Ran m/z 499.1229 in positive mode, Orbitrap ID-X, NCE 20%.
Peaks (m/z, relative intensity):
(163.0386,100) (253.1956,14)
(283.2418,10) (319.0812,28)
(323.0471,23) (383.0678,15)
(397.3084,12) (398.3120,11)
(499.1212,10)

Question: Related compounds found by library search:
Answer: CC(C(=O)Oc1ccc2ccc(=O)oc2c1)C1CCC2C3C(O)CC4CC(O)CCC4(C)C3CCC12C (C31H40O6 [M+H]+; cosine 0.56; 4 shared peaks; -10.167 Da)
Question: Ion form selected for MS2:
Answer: [M+H-H2O]+
Question: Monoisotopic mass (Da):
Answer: 516.1268
Question: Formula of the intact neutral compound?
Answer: C25H24O12
Question: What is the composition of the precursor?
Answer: C25H23O11+
Question: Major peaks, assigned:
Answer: 319.0812 C16H15O7+; 163.0386 C9H7O3+
Question: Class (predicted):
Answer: Organic oxygen compounds > Organooxygen compounds
Question: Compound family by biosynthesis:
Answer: Shikimates and Phenylpropanoids > Phenylpropanoids (C6-C3)
Question: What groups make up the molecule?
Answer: carboxylic acid; ester; phenol; alcohol; benzene ring
Question: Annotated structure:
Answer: O=C(C=Cc1ccc(O)c(O)c1)OC1C(O)CC(OC(=O)C=Cc2ccc(O)c(O)c2)(C(=O)O)CC1O
Question: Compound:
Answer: 1,4-Dicaffeoylquinic acid
Question: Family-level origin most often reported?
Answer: Asteraceae
